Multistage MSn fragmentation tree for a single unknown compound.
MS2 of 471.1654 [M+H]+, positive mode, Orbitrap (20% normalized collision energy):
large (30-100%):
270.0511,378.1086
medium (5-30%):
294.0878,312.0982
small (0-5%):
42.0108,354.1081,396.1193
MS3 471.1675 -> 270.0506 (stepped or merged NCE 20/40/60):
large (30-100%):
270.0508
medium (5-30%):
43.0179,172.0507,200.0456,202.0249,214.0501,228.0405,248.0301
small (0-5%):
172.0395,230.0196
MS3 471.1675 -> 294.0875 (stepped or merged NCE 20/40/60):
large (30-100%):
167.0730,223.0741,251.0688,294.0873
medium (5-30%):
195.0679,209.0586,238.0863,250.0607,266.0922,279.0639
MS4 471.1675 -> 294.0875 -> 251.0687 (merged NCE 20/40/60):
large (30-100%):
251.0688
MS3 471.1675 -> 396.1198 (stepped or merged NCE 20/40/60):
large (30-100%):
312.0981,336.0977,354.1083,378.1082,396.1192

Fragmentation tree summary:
C26H23N4O5+ -(C13H15NO)-> C13H8N3O4+
C26H23N4O5+ -(C3H7O2)-> C23H16N4O3+
{"formula": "C26H22N4O5", "smiles": "O(C)c1ccc(C2CC(c3c(O)cc(C)oc3=O)=Nc3c(C(=O)Nc4ccccc4)cnn32)cc1"}
